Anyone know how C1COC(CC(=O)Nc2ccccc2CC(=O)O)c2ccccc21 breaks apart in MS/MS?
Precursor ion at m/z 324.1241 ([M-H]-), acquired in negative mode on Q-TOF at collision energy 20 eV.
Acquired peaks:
```text
[324.125]=2
[280.135]=100
[250.125]=32
[148.076]=57
[106.066]=26
```
